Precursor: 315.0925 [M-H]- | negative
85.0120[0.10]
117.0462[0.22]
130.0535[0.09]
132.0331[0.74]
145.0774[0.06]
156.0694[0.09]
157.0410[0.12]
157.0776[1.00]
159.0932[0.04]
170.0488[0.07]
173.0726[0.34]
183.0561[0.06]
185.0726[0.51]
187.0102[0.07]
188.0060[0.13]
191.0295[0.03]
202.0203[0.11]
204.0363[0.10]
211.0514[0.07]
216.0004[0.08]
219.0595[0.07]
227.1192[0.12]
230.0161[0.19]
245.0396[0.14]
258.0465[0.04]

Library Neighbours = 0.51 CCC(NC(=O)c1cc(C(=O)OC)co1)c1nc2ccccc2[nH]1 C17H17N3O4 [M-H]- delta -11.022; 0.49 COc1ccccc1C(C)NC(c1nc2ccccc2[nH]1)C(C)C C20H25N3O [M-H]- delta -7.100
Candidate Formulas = C15H16N4O2S (+1.2 ppm), C9H22Cl2N6S (-1.9 ppm), C11H24O6S2 (-5.2 ppm), C11H16N4O7 (-6.7 ppm), C11H22ClFN2O3S (-8.2 ppm); 60 CHNOPSFCl formulas within 10 ppm
Formula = C15H16N4O2S
Precursor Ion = C15H15N4O2S-
Smiles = CCc1nnsc1C(=O)N1CC(C)C(=O)Nc2ccccc21
Instrument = Bruker timsTOF Pro 2
Collision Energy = 40 eV
Ccs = 168.3
